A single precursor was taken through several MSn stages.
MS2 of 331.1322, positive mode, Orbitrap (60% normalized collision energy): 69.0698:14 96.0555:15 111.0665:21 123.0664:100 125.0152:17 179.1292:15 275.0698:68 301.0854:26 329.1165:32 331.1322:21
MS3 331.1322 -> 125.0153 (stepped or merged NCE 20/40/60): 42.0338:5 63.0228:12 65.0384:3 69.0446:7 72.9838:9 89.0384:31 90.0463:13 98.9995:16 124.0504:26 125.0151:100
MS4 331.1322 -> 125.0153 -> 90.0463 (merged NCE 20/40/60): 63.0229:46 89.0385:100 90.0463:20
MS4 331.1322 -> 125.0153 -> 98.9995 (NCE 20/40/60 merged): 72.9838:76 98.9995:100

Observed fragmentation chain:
C17H20ClN4O+ -(C10H14N4O)-> C7H6Cl+ -(Cl)-> C7H6+
C17H20ClN4O+ -(C10H14N4O)-> C7H6Cl+ -(C2H2)-> C5H4Cl+
1. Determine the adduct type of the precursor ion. [M+H]+
2. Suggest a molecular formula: C17H19ClN4O
3. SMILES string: O=C(Cc1ccc(Cl)cc1)Nc1cnc(N2CCCCC2)nc1
4. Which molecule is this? 2-(4-CHLOROPHENYL)-N-[2-(PIPERIDIN-1-YL)PYRIMIDIN-5-YL]ACETAMIDE
